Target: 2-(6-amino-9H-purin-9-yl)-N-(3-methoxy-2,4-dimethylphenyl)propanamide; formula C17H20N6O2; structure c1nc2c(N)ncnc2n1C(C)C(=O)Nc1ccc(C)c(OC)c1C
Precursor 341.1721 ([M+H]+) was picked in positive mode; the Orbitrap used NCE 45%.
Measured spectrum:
- 30-100%: 136.061
- 5-30%: 93.069 / 162.077 / 176.070 / 178.122 / 191.094
- 0-5%: 82.065 / 91.054 / 95.049 / 124.075 / 148.061 / 163.099 / 175.099 / 190.072
